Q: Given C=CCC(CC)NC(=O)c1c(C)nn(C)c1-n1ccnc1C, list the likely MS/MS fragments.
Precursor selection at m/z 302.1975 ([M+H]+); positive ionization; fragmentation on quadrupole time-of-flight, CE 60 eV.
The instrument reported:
92.050 115 C6H6N+
93.046 153 C5H5N2+
107.061 206 C6H7N2+
119.049 117
119.061 181
120.057 98 C6H6N3+
134.072 411
138.067 99 C6H8N3O+
148.088 195 C8H10N3+
162.067 351
175.099 999 C9H11N4+
203.094 138 C10H11N4O+
CCS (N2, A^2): 175.2
